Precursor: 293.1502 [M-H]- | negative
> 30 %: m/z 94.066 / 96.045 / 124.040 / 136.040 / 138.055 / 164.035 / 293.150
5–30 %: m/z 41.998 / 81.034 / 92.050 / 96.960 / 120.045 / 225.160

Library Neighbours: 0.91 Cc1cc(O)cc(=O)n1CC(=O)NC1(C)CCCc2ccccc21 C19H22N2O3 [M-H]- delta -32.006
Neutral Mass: 294.1580
Candidate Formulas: C10H23ClN6O2 (+1.3 ppm), C15H22N2O4 (-1.6 ppm), C16H23FN2S (+3.0 ppm), C8H19FN8O3 (+3.6 ppm); 10 CHNOPSFCl formulas within 5 ppm
Formula: C15H22N2O4
Fragments: 164.035 C8H6NO3-; 138.055 C7H8NO2-; 136.040 C7H6NO2-; 96.045 C5H6NO-; 94.066 C6H8N-
Groups: amide, pyridine
Smiles: CCC1(NC(=O)Cn2c(C)cc(O)cc2=O)CCOCC1
Instrument: Orbitrap ID-X
Collision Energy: NCE 45%
